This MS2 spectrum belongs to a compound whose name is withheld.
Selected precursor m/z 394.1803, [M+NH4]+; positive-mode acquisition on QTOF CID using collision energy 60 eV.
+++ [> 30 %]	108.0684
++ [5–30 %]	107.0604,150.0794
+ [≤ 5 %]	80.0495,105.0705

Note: [M+NH4]+ assumed; M = 394.1803 - 18.0338 = 376.1465 Da.
formula_candidates=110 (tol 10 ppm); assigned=C19H24N2O4S; error=+2.1 ppm; rdbe=9
Key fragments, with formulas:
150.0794 C8H10N2O+, loss of C11H18NO3S
108.0684 C6H8N2+, loss of C13H20NO4S
107.0604 C6H7N2+, loss of C13H21NO4S
105.0705 C8H9+, loss of C11H19N3O4S
These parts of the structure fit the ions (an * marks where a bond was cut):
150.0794 *Nc1ccc(NC(C)=O)cc1
108.0684 *Nc1ccc(N*)cc1
107.0604 *Nc1ccc(N*)cc1
This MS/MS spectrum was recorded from COc1cc(C)c(C(C)C)cc1S(=O)(=O)Nc1ccc(NC(C)=O)cc1, which has the formula C19H24N2O4S.
